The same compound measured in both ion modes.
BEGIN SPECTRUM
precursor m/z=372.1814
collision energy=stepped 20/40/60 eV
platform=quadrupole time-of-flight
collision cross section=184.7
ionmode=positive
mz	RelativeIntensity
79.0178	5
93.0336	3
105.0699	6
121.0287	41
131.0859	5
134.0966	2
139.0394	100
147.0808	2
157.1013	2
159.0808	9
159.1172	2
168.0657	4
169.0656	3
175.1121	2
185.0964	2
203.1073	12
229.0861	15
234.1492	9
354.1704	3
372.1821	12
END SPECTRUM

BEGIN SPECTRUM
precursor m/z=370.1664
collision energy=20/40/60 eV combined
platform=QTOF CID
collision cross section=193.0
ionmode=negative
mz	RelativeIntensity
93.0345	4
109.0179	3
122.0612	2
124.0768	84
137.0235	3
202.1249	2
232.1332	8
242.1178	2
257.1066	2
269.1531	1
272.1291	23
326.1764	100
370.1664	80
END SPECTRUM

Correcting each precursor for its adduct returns 371.1741 from 372.1814 as [M+H]+; 371.1737 from 370.1664 as [M-H]-.
formula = C21H25NO5
fragments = from the [M-H]- precursor, 326.1764 C20H24NO3-; 272.1291 C16H18NO3-; 232.1332 C14H18NO2-; 124.0768 C7H10NO-; 93.0345 C6H5O-
smiles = Cc1ccc(C2OCCCC2C(=O)N(C)Cc2cc(C(=O)O)c(C)o2)cc1
